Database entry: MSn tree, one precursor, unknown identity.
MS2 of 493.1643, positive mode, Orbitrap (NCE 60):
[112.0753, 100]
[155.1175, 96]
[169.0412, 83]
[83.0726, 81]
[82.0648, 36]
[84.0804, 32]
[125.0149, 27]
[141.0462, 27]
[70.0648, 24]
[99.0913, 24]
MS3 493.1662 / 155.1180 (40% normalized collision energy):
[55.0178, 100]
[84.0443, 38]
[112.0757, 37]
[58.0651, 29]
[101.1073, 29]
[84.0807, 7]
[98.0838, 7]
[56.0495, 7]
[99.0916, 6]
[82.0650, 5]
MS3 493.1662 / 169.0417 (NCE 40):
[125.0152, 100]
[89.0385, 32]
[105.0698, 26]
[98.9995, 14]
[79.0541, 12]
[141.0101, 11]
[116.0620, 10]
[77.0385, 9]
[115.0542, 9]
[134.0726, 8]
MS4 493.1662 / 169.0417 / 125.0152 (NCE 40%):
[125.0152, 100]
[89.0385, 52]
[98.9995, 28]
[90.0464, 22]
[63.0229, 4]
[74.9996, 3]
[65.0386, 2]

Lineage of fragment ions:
C25H31Cl2N2O4+, minus C17H16Cl2O3 gives C8H15N2O+
C25H31Cl2N2O4+, minus C16H21ClN2O3 gives C9H10ClO+, minus C2H4O gives C7H6Cl+
Adduct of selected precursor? [M+H]+
Candidate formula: C25H30Cl2N2O4
What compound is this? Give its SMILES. Cc1cc(Cl)ccc1OC(C)C(=O)N1CCCN(C(=O)C(C)Oc2ccc(Cl)cc2C)CC1
Known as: 1,4-bis[2-(4-chloro-2-methylphenoxy)propanoyl]-1,4-diazepane
